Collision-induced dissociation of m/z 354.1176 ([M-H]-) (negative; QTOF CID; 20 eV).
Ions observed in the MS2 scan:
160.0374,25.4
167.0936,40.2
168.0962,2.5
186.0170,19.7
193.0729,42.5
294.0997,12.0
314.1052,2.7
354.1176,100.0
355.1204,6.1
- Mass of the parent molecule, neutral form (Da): 355.1256
- Which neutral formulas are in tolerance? C15H16F3N5O2 (-2.1 ppm), C8H21F3N5O5P (+4.6 ppm), C17H17N5O4 (-8.9 ppm), C8H18F5N7OS (+9.9 ppm); 78 CHNOPSFCl formulas within 10 ppm
- Give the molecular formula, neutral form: C15H16F3N5O2
- Give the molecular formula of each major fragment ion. 193.0729 C8H9N4O2-; 167.0936 C7H11N4O-; 160.0374 C7H5F3N-
- Anyone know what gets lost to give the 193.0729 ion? C7H6F3N
- double_bond_equivalents: 9
- Structure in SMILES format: O=C(Cc1cnccc1C(F)(F)F)NCC1CCC(c2ncn[nH]2)O1
